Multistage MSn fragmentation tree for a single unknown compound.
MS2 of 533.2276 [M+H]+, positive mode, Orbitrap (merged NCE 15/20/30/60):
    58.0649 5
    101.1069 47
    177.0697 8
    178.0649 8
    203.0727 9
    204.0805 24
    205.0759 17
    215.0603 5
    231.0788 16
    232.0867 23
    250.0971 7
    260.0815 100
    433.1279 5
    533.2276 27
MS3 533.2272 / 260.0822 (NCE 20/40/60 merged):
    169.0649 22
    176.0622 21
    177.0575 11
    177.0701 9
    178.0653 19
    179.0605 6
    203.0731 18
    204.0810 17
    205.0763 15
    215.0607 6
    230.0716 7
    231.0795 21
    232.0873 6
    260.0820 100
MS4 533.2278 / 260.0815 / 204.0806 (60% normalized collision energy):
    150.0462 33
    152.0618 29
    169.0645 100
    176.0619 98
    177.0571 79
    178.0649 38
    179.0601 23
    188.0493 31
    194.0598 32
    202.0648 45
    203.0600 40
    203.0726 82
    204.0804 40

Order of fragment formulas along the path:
C29H28F3N6O+, minus C13H18F3N3 gives C16H10N3O+, minus CN2O gives C15H10N+
{"formula": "C29H27F3N6O", "smiles": "c12cn[nH]c1ncc(C#Cc1cc(C(=O)Nc3ccc(CN4CCN(C)CC4)c(C(F)(F)F)c3)ccc1C)c2"}
